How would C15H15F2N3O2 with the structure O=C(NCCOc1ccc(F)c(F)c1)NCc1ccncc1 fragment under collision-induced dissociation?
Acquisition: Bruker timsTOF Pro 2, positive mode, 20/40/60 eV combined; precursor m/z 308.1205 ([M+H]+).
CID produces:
[79.042,4%]
[80.050,16%]
[92.050,4%]
[93.058,39%]
[107.061,27%]
[109.075,2%]
[135.056,100%]
[308.121,94%]
Ion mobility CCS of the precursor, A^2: 163.7
